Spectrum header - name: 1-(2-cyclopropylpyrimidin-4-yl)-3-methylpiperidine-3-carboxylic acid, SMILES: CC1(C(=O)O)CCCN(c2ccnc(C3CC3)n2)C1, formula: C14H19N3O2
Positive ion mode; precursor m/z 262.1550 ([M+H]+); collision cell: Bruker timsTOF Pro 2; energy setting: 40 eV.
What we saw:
large (> 30 %)	98.0970 [C6H12N+] / 148.0877 [C8H10N3+] / 216.1501 [C13H18N3+] / 262.1555 [C14H20N3O2+]
medium (5–30 %)	70.0291 [C3H4NO+] / 149.0970 / 188.1191 [C11H14N3+] / 202.1341 [C12H16N3+]
Ion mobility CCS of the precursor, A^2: 158.7
